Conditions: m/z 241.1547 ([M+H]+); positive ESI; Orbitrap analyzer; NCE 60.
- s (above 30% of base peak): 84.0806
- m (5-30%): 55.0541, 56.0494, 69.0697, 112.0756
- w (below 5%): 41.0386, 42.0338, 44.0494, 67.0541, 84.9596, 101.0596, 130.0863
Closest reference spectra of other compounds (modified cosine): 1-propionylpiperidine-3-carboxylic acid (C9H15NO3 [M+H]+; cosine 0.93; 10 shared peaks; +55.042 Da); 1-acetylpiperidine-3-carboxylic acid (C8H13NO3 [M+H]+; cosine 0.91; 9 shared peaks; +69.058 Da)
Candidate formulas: C12H20N2O3 (+0.1 ppm), C7H21ClN6O (+3.7 ppm), C6H21N6O2P (+4.4 ppm), C9H21FN2O4 (-4.6 ppm); 5 CHNOPSFCl formulas within 5 ppm
Q: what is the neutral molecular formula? C12H20N2O3
Are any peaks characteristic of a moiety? 84.0806 = tetrahydropyridinium (piperidine type)
What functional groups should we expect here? carboxylic acid, urea, piperidine
SMILES: O=C(O)C1CCCN(C(=O)NC2CCCC2)C1
What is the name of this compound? 1-(cyclopentylcarbamoyl)piperidine-3-carboxylic acid
